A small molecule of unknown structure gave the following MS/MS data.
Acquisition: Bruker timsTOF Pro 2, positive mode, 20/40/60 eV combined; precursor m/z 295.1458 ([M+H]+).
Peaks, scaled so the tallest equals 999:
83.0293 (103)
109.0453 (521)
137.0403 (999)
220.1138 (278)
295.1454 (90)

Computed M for [M+H]+: 295.1458 - 1.0073 = 294.1385
At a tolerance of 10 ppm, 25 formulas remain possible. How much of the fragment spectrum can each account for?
C15H19FN2O3 +1.9 ppm, 100%
C18H18N2O2 +5.8 ppm, 67%
C10H22N4O4S +8.0 ppm, 73%
The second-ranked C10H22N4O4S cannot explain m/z 109.0453, whereas C15H19FN2O3 assigns it as C7H6F+.
Fragment-based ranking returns C15H19FN2O3; error = +1.9 ppm, RDBE = 7.
Fragment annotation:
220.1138 C13H15FNO+, loss of glycine (C2H5NO2)
137.0403 C8H6FO+, loss of C7H14N2O2
109.0453 C7H6F+, loss of C8H14N2O3; fluorobenzyl
Structural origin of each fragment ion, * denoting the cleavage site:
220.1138 *C1(C)CCN(C(=O)c2ccc(F)c(C)c2)C1
137.0403 *C(=O)c1ccc(F)c(C)c1
109.0453 *c1ccc(F)c(C)c1
Formula C15H19FN2O3 - structure CC1(NCC(=O)O)CCN(C(=O)c2ccc(F)c(C)c2)C1.
